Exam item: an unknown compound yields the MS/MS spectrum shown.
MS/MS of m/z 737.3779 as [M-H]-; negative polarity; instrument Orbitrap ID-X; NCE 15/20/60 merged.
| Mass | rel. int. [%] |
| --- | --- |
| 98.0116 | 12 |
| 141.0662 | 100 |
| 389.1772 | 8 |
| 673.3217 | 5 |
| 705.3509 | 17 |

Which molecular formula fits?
C40H50N8O6
Key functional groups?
amide; methoxy; carbamate; benzene ring; pyrrolidine; imidazole
Structural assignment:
c1nc(C2CCCN2C(=O)C(NC(=O)OC)C(C)C)[nH]c1-c1ccc(-c2ccc(-c3cnc(C4CCCN4C(=O)C(NC(=O)OC)C(C)C)[nH]3)cc2)cc1
What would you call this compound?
Daclatasvir
